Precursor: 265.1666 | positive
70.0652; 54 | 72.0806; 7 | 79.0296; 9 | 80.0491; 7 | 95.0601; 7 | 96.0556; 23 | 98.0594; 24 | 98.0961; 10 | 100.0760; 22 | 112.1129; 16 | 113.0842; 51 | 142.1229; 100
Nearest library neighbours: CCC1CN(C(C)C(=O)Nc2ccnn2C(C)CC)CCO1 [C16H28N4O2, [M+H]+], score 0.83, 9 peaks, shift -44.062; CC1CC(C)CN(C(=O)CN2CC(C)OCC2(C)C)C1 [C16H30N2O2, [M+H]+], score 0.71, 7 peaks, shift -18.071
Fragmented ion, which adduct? [M+H]+
Elemental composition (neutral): C13H20N4O2
Best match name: 2-(2-ethylmorpholin-4-yl)-N-(pyrimidin-2-yl)propanamide
What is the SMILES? CCC1CN(C(C)C(=O)Nc2ncccn2)CCO1
MS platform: Bruker timsTOF Pro 2
Collision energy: 60 eV
CCS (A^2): 160.2
